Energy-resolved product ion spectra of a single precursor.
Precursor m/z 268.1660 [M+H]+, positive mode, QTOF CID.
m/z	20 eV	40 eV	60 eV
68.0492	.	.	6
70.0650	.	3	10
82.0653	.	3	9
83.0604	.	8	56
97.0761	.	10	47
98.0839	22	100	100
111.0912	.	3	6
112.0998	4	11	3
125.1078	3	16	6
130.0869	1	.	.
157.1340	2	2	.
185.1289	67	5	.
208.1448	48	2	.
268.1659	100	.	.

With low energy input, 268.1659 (C13H22N3O3+) is the prominent product ion; with high energy input, 98.0839 (C5H10N2+) is.
Empirical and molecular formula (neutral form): C13H21N3O3. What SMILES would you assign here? COC(=O)C(C)N1CCN(Cc2cc(C)on2)CC1.
